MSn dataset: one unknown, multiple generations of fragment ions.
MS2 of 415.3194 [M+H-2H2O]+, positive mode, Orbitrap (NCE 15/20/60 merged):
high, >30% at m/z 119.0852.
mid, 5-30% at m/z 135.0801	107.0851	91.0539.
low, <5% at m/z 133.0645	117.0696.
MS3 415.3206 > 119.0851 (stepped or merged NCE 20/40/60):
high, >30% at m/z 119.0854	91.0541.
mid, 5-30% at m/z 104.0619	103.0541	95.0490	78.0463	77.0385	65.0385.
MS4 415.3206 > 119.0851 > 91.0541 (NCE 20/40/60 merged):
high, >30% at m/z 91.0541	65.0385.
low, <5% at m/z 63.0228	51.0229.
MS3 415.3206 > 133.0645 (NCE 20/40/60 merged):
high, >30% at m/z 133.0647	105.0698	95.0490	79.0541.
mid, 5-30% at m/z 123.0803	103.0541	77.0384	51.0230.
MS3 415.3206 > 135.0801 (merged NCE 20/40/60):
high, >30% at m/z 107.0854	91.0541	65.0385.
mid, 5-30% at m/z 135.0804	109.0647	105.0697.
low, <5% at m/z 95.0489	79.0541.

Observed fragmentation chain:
C27H43O3+ -(C18H32O3)-> C9H11+ -(C2H4)-> C7H7+
C27H43O3+ -(C18H34O2)-> C9H9O+
C27H43O3+ -(C18H32O2)-> C9H11O+
{"formula": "C27H46O5", "class": "Bile acids, alcohols and derivatives", "smiles": "CCC1C(O)C2C(CC(O)C3(C)C(C(C)CC(C)C(=O)O)CCC23)C2(C)CCC(O)CC12"}
